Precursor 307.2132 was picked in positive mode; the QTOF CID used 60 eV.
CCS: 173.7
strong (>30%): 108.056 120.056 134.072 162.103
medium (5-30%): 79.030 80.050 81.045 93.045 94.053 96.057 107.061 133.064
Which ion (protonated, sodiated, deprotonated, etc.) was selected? [M+H]+. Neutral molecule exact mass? 306.2056. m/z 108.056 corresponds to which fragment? C5H6N3+. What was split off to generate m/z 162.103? C7H15NO2. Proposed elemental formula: C16H26N4O2. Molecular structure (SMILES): CCC(C)C(OC)C(=O)NC1CCCN(c2cccnn2)C1.
